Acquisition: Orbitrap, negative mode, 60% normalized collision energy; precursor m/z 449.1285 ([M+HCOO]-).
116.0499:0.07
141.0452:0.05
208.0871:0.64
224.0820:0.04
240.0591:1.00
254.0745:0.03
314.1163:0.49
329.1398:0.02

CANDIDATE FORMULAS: C22H20N4O2S (-1.0 ppm), C20H14F2N8 (-1.6 ppm), C18H23ClF2N2O4 (-2.8 ppm); 83 CHNOPSFCl formulas within 5 ppm
FORMULA: C22H20N4O2S
SMILES: COc1ccc(NC(=O)CSc2cc(C)nc3c(-c4ccccc4)cnn23)cc1
